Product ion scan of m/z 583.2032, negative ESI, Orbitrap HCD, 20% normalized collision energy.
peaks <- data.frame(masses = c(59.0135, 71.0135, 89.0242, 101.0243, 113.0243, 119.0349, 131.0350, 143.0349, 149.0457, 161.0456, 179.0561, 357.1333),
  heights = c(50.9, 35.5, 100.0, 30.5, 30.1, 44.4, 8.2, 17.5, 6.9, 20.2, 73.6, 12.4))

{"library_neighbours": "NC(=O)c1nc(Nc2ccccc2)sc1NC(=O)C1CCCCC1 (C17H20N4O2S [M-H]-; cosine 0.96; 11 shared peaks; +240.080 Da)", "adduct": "[M+HCOO]-", "neutral_mass": "538.2050", "formula": "C26H34O12", "class": "Lignans, neolignans and related compounds > Lignan glycosides", "groups": "phenol; alcohol; methoxy; glycoside; benzene ring", "smiles": "COc1cc(C2OCC(C(OC3OC(CO)C(O)C(O)C3O)c3ccc(O)c(OC)c3)C2CO)ccc1O", "name": "Tanegoside (Not validated)"}
